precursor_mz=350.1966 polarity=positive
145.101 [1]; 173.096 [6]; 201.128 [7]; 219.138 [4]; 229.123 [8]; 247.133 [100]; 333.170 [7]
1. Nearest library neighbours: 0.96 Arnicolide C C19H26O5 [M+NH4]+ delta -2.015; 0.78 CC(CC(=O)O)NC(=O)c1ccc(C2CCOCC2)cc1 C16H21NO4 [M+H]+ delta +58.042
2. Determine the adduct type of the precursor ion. [M+NH4]+
3. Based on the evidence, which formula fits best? C19H24O5
4. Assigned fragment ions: 333.170 C19H25O5+; 247.133 C15H19O3+; 229.123 C15H17O2+; 219.138 C14H19O2+; 201.128 C14H17O+; 173.096 C12H13O+
5. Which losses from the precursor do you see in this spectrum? H3N (ammonia from the adduct) to 333.170
6. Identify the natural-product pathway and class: Terpenoids; Sesquiterpenoids; Pseudoguaiane sesquiterpenoids
7. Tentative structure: C=C(C)C(=O)OC1C2C(CC(C)C3C=CC(=O)C31C)OC(=O)C2C
8. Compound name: Arnicolide D
9. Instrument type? Orbitrap ID-X
10. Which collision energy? NCE 15
